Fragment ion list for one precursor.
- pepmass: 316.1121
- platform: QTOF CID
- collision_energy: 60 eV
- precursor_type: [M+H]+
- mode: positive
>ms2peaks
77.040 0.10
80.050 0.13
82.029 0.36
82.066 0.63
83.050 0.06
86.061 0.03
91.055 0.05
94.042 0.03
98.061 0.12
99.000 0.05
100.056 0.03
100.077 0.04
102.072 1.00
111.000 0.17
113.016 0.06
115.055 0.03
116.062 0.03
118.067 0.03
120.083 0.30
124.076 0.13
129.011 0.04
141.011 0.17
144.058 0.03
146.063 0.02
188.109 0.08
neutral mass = 315.1037
precursor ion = C15H20ClFNO3+
fragments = 188.109 C9H15FNO2+, 120.083 C5H11FNO+, 102.072 C5H9FN+, 98.061 C5H8NO+, 91.055 C4H8FO+, 83.050 C5H7O+, 82.066 C5H8N+, 82.029 C4H4NO+
formula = C15H19ClFNO3
rdbe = 6
groups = amide, alcohol, benzene ring, pyrrolidine, aryl chloride
name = 4-(2-chlorophenoxy)-1-[4-fluoro-2-(hydroxymethyl)pyrrolidin-1-yl]butan-1-one
smiles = O=C(CCCOc1ccccc1Cl)N1CC(F)CC1CO
